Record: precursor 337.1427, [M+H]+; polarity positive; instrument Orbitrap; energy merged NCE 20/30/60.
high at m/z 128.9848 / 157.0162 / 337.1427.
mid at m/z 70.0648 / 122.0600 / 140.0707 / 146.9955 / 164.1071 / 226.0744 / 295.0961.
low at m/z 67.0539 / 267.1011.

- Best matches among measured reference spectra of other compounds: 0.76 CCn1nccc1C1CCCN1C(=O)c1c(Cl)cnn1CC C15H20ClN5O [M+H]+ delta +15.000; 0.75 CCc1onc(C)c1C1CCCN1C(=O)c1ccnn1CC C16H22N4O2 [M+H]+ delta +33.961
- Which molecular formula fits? C16H21ClN4O2
- Write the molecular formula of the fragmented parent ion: C16H22ClN4O2+
- Structural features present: amide, pyrrolidine, pyrazole, aryl chloride
- What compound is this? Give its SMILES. CCn1ncc(Cl)c1C(=O)N1CCCC1c1cc(C(C)C)no1
- What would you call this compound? 5-[1-(4-CHLORO-1-ETHYL-1H-PYRAZOLE-5-CARBONYL)PYRROLIDIN-2-YL]-3-(PROPAN-2-YL)-1,2-OXAZOLE
